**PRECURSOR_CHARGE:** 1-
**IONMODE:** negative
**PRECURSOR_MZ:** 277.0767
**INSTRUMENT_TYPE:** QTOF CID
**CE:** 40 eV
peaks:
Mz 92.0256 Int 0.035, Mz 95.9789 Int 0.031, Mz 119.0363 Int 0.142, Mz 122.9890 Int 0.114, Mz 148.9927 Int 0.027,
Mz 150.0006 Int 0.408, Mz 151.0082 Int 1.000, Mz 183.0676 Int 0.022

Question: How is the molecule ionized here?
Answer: [M-H]-
Question: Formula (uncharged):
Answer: C12H14N4O2S
Question: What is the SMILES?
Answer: COC(=O)CC1(CSc2nc3ncncc3[nH]2)CC1
Question: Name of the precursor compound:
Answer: methyl 2-{1-[(7H-purin-8-ylsulfanyl)methyl]cyclopropyl}acetate
